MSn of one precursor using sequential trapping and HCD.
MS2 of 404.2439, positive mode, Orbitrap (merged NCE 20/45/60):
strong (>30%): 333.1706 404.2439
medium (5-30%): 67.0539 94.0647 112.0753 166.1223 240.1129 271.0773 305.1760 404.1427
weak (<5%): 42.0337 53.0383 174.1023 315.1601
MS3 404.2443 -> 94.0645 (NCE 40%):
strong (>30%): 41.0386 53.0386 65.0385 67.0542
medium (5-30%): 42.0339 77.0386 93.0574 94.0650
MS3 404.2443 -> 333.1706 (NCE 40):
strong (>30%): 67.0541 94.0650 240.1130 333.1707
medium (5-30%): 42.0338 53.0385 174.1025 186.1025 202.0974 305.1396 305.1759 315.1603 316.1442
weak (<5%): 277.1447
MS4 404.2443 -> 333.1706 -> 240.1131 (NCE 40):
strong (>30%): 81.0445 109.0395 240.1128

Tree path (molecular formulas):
C24H30N5O+ -(C18H22N4O)-> C6H8N+
C24H30N5O+ -(C4H9N)-> C20H21N4O+
Selected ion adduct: [M+H]+. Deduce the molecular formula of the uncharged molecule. C24H29N5O. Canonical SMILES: n1c(-c2ccc(C)cc2C)cc2c(N3CCCC(C(=O)NCC4CC4)C3)nccn12. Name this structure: N-(cyclopropylmethyl)-1-[2-(2,4-dimethylphenyl)pyrazolo[1,5-a]pyrazin-4-yl]piperidine-3-carboxamide.
